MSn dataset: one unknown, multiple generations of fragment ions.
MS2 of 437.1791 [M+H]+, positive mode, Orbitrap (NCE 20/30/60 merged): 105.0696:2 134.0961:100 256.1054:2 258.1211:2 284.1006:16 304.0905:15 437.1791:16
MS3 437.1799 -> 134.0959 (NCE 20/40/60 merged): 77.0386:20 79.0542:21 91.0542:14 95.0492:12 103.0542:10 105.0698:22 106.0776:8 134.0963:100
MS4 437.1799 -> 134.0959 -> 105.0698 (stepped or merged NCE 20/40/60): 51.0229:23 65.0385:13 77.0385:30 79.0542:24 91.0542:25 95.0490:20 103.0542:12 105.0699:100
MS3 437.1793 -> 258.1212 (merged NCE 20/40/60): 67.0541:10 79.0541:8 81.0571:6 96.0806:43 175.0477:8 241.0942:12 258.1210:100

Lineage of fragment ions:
C21H24F3N4O3+ -(C12H12F3N3O3)-> C9H12N+ -(CH3N)-> C8H9+
Formula	C21H23F3N4O3
Smiles	Cc1ccc(N2CC(C(=O)N3CCC(c4nnc(C(F)(F)F)o4)CC3)CC2=O)cc1C
